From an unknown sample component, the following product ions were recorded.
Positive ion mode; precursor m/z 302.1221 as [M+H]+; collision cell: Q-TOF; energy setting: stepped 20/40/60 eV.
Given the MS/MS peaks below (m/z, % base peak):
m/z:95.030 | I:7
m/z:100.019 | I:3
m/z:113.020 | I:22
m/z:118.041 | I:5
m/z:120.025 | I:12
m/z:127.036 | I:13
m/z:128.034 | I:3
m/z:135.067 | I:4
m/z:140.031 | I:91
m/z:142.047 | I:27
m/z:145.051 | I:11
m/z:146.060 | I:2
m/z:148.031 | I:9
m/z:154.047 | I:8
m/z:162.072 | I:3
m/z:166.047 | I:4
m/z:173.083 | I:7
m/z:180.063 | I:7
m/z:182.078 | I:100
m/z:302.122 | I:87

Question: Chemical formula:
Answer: C15H13F2N5
Question: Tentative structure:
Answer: Fc1cc(F)ccc1N1CCC(Nc2nccnc2C#N)C1
